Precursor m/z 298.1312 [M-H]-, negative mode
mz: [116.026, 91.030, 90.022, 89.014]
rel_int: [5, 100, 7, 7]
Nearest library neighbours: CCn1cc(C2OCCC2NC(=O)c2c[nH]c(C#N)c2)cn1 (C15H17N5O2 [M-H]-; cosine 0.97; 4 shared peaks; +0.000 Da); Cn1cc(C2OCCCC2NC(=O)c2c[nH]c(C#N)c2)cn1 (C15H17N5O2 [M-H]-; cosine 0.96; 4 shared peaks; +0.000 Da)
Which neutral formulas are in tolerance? C15H17N5O2 (+0.8 ppm), C12H21ClF3N3 (+2.9 ppm), C10H17F4N5O (+5.2 ppm), C12H23F2NO3S (+6.0 ppm); 25 CHNOPSFCl formulas within 10 ppm
Best-fit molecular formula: C15H17N5O2
What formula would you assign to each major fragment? 116.026 C6H2N3-; 91.030 C5H3N2-; 90.022 C5H2N2-; 89.014 C5HN2-
Structure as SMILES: Cc1c(C2OCCC2NC(=O)c2ccc(C#N)[nH]2)cnn1C
What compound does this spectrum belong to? 5-cyano-N-[(2R,3S)-2-(1,5-dimethyl-1H-pyrazol-4-yl)oxolan-3-yl]-1H-pyrrole-2-carboxamide
Instrument: Bruker timsTOF Pro 2
Which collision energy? 60 eV
Collision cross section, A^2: 174.2
